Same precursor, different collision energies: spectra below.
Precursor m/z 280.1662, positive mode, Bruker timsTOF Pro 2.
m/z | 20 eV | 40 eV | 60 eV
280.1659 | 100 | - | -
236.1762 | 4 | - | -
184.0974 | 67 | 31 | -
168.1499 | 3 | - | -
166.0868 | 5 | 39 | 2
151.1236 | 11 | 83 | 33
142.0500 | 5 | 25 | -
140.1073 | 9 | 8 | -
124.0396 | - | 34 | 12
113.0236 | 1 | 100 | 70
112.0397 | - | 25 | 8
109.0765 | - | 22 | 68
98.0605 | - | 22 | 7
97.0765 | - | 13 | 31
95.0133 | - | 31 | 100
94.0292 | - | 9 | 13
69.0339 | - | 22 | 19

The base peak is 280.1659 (C14H22N3O3+) when the collision energy is low and 95.0133 (C5H3O2+) when it is high.
Ion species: [M+H]+
Neutral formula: C14H21N3O3
SMILES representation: Cc1cc(C)n(CC(C)CNC(=O)C2(C(=O)O)CC2)n1
